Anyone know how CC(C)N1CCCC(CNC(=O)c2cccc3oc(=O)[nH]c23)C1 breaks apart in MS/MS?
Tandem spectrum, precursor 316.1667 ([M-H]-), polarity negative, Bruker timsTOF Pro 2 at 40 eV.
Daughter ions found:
strong (>30%): 90.034 [C6H4N-] 134.025 [C7H4NO2-] 190.038 [C9H6N2O3-] 316.167 [C17H22N3O3-]
medium (5-30%): 133.017 [C7H3NO2-] 203.046 [C10H7N2O3-] 217.062 [C11H9N2O3-] 245.094 [C13H13N2O3-] 272.104 [C14H14N3O3-]
weak (<5%): 231.077 [C12H11N2O3-] 274.119 [C14H16N3O3-] 300.134 [C16H18N3O3-]
